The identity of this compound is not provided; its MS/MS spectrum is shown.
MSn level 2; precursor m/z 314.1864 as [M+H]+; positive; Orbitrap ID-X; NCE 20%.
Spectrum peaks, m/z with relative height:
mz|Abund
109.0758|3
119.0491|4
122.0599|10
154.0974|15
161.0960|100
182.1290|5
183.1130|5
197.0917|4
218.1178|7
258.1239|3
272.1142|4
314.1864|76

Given [M+H]+, one obtains M = 314.1864 - 1.0073 = 313.1791 Da.
At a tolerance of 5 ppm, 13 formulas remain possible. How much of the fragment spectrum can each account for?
C18H23N3O2 +0.3 ppm, 95%
C10H25ClFN7O -0.6 ppm, 72%
C8H21F2N9O2 +1.6 ppm, 75%
C15H24FN3O3 -3.3 ppm, 91%
C16H28NO3P -5.0 ppm, 72%
Most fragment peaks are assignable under C18H23N3O2, so it is kept (+0.3 ppm, RDBE 9).
Top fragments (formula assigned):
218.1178 C13H16NO2+, loss of C5H8N2
182.1290 C9H16N3O+, loss of C9H8O
161.0960 C11H13O+, loss of C7H11N3O
154.0974 C7H12N3O+, loss of C11H12O
122.0599 C7H8NO+, loss of C11H16N2O
119.0491 C8H7O+, loss of C10H17N3O
109.0758 C6H9N2+, loss of C12H15NO2
On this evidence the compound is 2-(3,5-dimethyl-1H-pyrazol-4-yl)-N-(2,2-dimethyl-3,4-dihydro-2H-1-benzopyran-4-yl)acetamide (C18H23N3O2), SMILES Cc1n[nH]c(C)c1CC(=O)NC1CC(C)(C)Oc2ccccc21.
